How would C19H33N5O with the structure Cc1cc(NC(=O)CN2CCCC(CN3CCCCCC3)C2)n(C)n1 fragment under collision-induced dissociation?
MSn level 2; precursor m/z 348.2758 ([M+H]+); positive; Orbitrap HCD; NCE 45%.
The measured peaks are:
Major, over 30% at m/z 112.1119.
Moderate, 5 to 30% at m/z 58.0650; 110.0962; 124.0867; 249.1710.
Minor, up to 5% at m/z 98.0962; 195.1240.
